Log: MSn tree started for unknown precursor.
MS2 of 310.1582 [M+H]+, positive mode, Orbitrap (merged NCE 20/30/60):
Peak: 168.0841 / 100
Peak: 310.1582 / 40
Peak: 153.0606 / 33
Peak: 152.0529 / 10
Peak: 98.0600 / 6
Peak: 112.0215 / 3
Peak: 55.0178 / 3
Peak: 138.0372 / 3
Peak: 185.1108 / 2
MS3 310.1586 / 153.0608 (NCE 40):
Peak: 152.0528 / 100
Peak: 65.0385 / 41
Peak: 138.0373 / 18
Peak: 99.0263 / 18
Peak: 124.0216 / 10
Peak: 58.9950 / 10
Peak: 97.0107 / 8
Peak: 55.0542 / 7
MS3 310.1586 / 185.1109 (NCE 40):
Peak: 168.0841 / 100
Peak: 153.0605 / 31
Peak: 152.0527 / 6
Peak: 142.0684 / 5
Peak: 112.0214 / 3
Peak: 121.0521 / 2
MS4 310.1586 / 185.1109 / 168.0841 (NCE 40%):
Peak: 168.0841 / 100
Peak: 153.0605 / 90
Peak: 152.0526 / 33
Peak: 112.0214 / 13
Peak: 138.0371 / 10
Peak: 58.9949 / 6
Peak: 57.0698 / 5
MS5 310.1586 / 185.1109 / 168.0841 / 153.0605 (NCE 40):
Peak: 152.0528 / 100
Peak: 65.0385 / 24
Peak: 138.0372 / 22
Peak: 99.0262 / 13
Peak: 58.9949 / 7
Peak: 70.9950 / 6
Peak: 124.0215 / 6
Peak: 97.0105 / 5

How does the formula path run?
C15H24N3O2S+, minus C7H13N2O2 gives C8H11NS+
C15H24N3O2S+, minus C6H7NO2 gives C9H17N2S+, minus H3N gives C9H14NS+, minus CH3 gives C8H11NS+
FORMULA	C15H23N3O2S
SMILES	CC(C)(C)c1csc(C(C)NC(=O)C2CCCC(=O)N2)n1
